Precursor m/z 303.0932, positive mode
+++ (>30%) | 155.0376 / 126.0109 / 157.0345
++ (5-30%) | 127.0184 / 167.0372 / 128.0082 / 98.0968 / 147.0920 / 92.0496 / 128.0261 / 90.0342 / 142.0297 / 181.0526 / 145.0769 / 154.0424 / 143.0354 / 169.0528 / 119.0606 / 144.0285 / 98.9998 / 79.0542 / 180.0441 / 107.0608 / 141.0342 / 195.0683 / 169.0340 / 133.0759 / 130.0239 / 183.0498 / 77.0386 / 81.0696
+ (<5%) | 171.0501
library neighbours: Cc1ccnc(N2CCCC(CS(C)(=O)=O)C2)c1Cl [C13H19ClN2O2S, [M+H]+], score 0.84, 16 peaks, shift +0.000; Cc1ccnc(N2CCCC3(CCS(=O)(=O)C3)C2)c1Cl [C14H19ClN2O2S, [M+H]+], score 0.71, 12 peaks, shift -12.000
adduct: [M+H]+
formula: C13H19ClN2O2S
fragments: 167.0372 C8H8ClN2+; 155.0376 C7H8ClN2+; 147.0920 C9H11N2+; 128.0261 C6H7ClN+; 126.0109 C6H5ClN+; 98.0968 C6H12N+; 92.0496 C6H6N+; 90.0342 C6H4N+
rdbe: 5
smiles: Cc1ccnc(N2CCC(CS(C)(=O)=O)CC2)c1Cl
instrument: Bruker timsTOF Pro 2
collision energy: 60 eV
ccs: 162.1
